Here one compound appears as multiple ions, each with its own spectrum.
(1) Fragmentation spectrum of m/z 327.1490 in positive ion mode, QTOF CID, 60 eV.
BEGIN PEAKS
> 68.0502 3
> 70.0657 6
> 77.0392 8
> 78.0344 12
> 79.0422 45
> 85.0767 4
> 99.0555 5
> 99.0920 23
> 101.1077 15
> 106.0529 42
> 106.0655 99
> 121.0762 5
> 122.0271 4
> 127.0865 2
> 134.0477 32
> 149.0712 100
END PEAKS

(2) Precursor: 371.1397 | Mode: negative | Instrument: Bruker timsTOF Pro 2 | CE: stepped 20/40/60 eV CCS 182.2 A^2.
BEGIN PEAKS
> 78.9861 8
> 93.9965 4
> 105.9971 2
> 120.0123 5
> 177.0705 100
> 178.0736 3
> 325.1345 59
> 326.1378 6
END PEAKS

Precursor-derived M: 326.1417 from 327.1490 as [M+H]+; 326.1415 from 371.1397 as [M+HCOO]-.
Formula: C14H22N4O3S
Fragments: from the [M+H]+ precursor, 149.0712 C8H9N2O+, 134.0477 C7H6N2O+, 106.0655 C7H8N+, 106.0529 C6H6N2+, 79.0422 C5H5N+
Smiles: CC(NC(=O)N1CCCN(S(C)(=O)=O)CC1)c1cccnc1
